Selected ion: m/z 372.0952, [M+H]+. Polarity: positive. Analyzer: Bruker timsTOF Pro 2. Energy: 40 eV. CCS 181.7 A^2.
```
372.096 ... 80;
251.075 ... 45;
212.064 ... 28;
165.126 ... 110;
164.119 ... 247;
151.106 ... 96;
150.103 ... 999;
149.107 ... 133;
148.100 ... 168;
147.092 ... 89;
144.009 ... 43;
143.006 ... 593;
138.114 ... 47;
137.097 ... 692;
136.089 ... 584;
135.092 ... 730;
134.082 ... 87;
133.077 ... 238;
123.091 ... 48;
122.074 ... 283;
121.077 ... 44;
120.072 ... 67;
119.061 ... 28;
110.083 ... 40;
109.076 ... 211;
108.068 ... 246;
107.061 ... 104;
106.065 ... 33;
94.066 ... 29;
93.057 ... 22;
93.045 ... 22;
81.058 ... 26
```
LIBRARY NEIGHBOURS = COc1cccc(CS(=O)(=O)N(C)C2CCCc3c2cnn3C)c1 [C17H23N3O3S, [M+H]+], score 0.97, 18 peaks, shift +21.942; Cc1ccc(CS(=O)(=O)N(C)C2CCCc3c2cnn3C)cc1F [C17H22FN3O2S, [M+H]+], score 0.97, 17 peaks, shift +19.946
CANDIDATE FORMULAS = C24H15ClFN (+0.6 ppm), C16H19ClFN3O2S (+2.3 ppm), C15H8F3N9 (+6.6 ppm), C13H23ClFN3O2S2 (-6.7 ppm), C14H18F4NO4P (-8.2 ppm); 126 CHNOPSFCl formulas within 10 ppm
FORMULA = C16H19ClFN3O2S
SMILES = C(c1cc(Cl)ccc1F)S(=O)(=O)N(C)C1CCCc2c1cnn2C
